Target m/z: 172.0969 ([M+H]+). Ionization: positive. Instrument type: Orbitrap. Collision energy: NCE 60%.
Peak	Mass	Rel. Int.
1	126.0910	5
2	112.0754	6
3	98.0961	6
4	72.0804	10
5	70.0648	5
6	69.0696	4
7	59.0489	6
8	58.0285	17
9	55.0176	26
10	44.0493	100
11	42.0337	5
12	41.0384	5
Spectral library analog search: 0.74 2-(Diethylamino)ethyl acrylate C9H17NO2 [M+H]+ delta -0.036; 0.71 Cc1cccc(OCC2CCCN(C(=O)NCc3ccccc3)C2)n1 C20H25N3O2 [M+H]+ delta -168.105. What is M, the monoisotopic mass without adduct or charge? 171.0895. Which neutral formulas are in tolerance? C8H13NO3 (+0.5 ppm). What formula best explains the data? C8H13NO3. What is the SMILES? O=C(O)C1(C)CCC(=O)N(C)C1.
